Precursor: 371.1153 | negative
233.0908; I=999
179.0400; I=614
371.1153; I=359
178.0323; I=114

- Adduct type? [M-H]-
- Elemental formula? C16H19F3N4OS
- Formula, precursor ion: C16H18F3N4OS-
- Peak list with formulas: 179.0400 C7H7N4S-; 178.0323 C9H8NOS-
- Can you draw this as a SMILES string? Cn1cc(-c2csc(NC(=O)CC3CCC(C(F)(F)F)CC3)n2)cn1
- Which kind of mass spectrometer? Bruker timsTOF Pro 2
- Which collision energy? 40 eV
- Collision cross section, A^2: 193.3
